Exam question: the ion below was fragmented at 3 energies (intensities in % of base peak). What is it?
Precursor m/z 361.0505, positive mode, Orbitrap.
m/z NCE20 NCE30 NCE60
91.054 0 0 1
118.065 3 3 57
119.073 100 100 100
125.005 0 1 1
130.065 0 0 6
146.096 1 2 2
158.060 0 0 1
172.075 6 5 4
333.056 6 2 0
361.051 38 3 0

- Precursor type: [M+H]+
- Can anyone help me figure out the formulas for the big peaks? 119.073 C8H9N+; 118.065 C8H8N+
- Molecular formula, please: C18H14Cl2N2O2
- Canonical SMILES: c1(N2C(=O)CC(N3CCc4ccccc43)C2=O)cc(Cl)cc(Cl)c1
